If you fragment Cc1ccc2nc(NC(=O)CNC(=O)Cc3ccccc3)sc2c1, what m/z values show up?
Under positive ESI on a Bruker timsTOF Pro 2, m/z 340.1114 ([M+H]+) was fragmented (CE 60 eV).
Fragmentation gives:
strong (>30%): 91.0543 [C7H7+] 165.0488 [C8H9N2S+]
medium (5-30%): 79.0544 [C6H7+] 106.0656 [C7H8N+] 123.0266 132.0682 138.0377 150.0252 [C7H6N2S+] 167.0455
weak (<5%): 77.0387 [C6H5+] 94.0653 177.0487 [C9H9N2S+]
CCS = 184.4
